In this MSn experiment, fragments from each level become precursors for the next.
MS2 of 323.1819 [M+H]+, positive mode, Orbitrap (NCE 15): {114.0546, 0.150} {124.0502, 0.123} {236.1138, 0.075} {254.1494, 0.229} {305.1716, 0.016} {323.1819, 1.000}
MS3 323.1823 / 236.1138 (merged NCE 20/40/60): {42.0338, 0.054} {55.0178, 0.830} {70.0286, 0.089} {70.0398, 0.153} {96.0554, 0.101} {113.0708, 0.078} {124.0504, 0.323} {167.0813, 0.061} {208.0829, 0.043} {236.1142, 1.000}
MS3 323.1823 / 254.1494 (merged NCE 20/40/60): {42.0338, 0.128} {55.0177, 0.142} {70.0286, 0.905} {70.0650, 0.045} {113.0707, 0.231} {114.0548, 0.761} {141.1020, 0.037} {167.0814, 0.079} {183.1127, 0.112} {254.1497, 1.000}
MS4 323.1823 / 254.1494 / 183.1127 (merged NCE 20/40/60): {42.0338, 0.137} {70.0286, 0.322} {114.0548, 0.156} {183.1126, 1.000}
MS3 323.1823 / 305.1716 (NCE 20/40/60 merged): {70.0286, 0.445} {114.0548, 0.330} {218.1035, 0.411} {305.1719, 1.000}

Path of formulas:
C14H23N6O3+, minus C4H9NO gives C10H14N5O2+
C14H23N6O3+, minus C2H3N3 gives C12H20N3O3+, minus C3H5NO gives C9H15N2O2+
C14H23N6O3+, minus H2O gives C14H21N6O2+
Neutral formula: C14H22N6O3. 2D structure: O=C(CCn1cncn1)N1CCN(C(=O)N2CCOCC2)CC1.
